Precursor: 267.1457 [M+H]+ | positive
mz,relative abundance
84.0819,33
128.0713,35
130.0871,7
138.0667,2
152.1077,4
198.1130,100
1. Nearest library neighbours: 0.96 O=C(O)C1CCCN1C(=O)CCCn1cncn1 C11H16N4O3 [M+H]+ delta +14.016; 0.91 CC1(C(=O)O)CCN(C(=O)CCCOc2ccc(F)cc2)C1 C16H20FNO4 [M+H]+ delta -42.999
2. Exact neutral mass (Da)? 266.1379
3. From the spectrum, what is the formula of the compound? C12H18N4O3
4. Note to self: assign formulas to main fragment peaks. 198.1130 C10H16NO3+; 128.0713 C6H10NO2+; 84.0819 C5H10N+
5. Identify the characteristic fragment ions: 84.0819 = tetrahydropyridinium (piperidine type)
6. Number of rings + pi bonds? 6
7. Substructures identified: carboxylic acid, amide, piperidine
8. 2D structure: O=C(O)C1CCCCN1C(=O)CCCn1cncn1
9. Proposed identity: (2R)-1-[4-(1H-1,2,4-triazol-1-yl)butanoyl]piperidine-2-carboxylic acid
10. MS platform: Bruker timsTOF Pro 2
11. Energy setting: 40 eV
12. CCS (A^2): 156.8
